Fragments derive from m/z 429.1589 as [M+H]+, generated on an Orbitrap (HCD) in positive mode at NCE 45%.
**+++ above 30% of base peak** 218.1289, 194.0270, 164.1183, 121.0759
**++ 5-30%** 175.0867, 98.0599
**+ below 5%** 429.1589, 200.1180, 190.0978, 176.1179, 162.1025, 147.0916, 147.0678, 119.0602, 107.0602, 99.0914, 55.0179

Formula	C21H24N4O4S
Groups	amide; lactam; aniline nitrogen; benzene ring; pyridine; piperazine
Smiles	CN1C(=O)Cc2cc(S(=O)(=O)CCC(=O)N3CCN(c4ccccn4)CC3)ccc21
Name	1-METHYL-5-{3-OXO-3-[4-(PYRIDIN-2-YL)PIPERAZIN-1-YL]PROPANESULFONYL}-2,3-DIHYDRO-1H-INDOL-2-ONE
